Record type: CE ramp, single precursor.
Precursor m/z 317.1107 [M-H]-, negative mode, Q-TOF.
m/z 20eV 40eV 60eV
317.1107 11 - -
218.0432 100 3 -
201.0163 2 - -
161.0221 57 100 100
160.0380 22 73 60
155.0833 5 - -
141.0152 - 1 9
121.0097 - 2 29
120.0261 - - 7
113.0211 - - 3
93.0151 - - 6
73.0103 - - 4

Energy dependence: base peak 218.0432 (C9H7F3NO2-) at low CE -> 161.0221 (C7H4F3O-) at high CE.
FRAGMENTS: 218.0432 C9H7F3NO2-, 161.0221 C7H4F3O-, 121.0097 C7H2FO-
FORMULA: C14H17F3N2O3
SMILES: N(C(=O)COc1cccc(C(F)(F)F)c1)C(=O)NC(C)(C)C
NAME: 3-tert-butyl-1-{2-[3-(trifluoromethyl)phenoxy]acetyl}urea
